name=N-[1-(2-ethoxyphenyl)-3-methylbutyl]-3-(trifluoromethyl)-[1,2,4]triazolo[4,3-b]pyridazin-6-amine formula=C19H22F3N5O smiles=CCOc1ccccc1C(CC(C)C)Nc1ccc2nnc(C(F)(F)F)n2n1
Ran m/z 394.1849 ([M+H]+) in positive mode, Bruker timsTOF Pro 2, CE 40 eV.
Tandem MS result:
strong (>30%): 204.050 135.081
medium (5-30%): 184.044 107.086 107.049 91.054
weak (<5%): 117.070
Collision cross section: 192.6
